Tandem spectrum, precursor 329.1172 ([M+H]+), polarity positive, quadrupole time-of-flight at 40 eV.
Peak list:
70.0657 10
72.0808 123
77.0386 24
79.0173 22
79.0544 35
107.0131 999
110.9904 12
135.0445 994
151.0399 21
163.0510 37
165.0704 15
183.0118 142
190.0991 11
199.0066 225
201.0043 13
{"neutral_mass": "328.1093", "precursor_ion": "C14H21N2O5S+", "fragments": "199.0066 C8H7O4S+, 183.0118 C8H7O3S+, 135.0445 C8H7O2+, 107.0131 C6H3O2+, 72.0808 C4H10N+", "diagnostic_ions": "77.0386 = phenyl, 72.0808 = valine immonium", "formula": "C14H20N2O5S", "rdbe": "6", "groups": "amide, sulfonamide, benzene ring", "smiles": "CNC(=O)C(NS(=O)(=O)c1cccc2c1OCCO2)C(C)C"}
